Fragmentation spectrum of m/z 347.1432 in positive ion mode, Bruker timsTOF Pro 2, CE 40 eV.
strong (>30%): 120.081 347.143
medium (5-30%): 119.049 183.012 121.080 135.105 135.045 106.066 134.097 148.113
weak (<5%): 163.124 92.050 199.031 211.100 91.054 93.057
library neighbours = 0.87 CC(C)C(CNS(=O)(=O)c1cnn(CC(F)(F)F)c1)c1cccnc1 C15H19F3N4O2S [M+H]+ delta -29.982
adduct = [M+H]+
candidate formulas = C18H22N2O3S (+2.3 ppm), C9H27N6O2PS2 (-4.4 ppm), C12H25Cl2FN4O2 (+6.0 ppm), C10H21ClF2N6O3 (+7.9 ppm); 78 CHNOPSFCl formulas within 10 ppm
formula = C18H22N2O3S
diagnostic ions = 91.054 = benzyl/tropylium
name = N-[3-methyl-2-(pyridin-3-yl)butyl]-2,3-dihydro-1-benzofuran-5-sulfonamide
smiles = CC(C)C(CNS(=O)(=O)c1ccc2c(c1)CCO2)c1cccnc1
